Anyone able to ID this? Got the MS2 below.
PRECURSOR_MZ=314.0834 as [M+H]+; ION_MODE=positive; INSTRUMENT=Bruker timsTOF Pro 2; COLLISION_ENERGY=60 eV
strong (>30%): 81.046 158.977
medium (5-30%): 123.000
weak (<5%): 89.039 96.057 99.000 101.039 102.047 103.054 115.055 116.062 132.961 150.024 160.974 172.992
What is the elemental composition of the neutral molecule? C14H17Cl2N3O
Report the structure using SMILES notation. COCCC(NCc1cc[nH]n1)c1ccc(Cl)c(Cl)c1
